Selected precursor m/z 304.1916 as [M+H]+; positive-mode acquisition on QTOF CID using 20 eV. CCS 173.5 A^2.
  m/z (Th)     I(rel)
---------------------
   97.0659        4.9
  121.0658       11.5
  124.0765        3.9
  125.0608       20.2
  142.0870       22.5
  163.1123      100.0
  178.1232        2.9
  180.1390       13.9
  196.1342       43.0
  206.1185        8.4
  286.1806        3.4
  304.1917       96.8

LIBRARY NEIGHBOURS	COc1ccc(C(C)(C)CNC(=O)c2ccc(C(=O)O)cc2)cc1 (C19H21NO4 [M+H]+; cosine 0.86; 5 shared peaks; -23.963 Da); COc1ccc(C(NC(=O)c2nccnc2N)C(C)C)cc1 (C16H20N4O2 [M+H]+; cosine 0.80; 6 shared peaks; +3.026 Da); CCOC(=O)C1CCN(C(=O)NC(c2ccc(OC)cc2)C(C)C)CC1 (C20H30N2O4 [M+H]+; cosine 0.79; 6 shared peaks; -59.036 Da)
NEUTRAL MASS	303.1834
CANDIDATE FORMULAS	C18H25NO3 (+2.9 ppm), C13H26ClN5O (+5.7 ppm), C15H29NO3S (-8.2 ppm); 12 CHNOPSFCl formulas within 10 ppm
FORMULA	C18H25NO3
RDBE	7
GROUPS	amide, methoxy, benzene ring
SMILES	COc1ccc(C(C)(C)CNC(=O)C2CC3CCC2O3)cc1
